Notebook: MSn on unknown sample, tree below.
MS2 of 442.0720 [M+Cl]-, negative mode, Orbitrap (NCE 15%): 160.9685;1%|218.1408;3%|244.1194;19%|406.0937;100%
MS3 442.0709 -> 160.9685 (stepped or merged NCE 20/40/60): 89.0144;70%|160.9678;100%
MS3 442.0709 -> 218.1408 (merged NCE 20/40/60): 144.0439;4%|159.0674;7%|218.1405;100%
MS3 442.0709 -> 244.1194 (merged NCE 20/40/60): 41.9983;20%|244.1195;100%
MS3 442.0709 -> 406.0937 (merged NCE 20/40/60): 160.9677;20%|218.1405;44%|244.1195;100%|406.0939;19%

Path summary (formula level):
C17H19Cl3N7O- -(C12H16ClN5O)-> C5H3Cl2N2-
C17H19Cl3N7O- -(C6H3Cl3N2O)-> C11H16N5-
C17H19Cl3N7O- -(C5H5Cl3N2)-> C12H14N5O-
C17H19Cl3N7O- -(ClH)-> C17H18Cl2N7O-
Q: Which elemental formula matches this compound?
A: C17H19Cl2N7O
Q: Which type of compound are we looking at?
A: Pyrazolopyridines
Q: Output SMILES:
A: CC(C)c1cc(NNC(=O)Nc2cc(Cl)nc(Cl)c2)nc2c1c(C)nn2C
